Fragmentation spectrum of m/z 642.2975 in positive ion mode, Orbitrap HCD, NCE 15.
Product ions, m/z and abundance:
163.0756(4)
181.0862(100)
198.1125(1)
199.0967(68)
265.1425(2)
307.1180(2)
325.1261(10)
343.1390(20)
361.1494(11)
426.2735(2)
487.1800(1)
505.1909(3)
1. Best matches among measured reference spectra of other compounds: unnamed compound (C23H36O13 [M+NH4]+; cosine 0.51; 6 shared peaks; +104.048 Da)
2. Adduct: [M+NH4]+
3. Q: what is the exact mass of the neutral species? 624.2629
4. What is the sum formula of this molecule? C27H44O16
5. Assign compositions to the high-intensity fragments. 343.1390 C16H23O8+; 199.0967 C10H15O4+; 181.0862 C10H13O3+
6. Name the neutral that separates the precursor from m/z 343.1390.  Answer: C11H25NO8
7. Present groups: ester, alcohol, glycoside
8. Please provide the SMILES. CC(C)CC(=O)OC1OC=C(COC2OC(COC3OC(CO)C(O)C(O)C3O)C(O)C(O)C2O)C2CC(O)C(CO)C12
9. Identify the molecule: Kanokoside D
